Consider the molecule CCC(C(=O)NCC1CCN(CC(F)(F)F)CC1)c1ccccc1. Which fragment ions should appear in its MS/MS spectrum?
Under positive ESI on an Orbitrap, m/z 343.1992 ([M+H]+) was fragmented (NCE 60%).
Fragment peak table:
91.0537 999 C7H7+
119.0849 145 C9H11+
180.0991 243 C8H13F3N+
